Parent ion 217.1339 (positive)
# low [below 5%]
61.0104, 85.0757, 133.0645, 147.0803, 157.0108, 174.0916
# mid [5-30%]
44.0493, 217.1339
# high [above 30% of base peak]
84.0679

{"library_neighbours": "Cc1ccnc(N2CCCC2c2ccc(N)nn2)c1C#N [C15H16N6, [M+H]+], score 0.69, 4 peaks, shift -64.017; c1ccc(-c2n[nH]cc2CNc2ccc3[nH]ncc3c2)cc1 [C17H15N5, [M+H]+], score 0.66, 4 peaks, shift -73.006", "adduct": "[M+H]+", "candidate_formulas": "C13H16N2O (+1.7 ppm), C10H17FN2O2 (-3.6 ppm)", "formula": "C13H16N2O", "fragments": "85.0757 C4H9N2+; 84.0679 C4H8N2+; 44.0493 C2H6N+", "class": "Benzenoids > Phenol ethers", "name": "cirazoline", "smiles": "c1ccc(C2CC2)c(OCC2=NCCN2)c1", "instrument": "Orbitrap ID-X", "collision_energy": "NCE 30"}
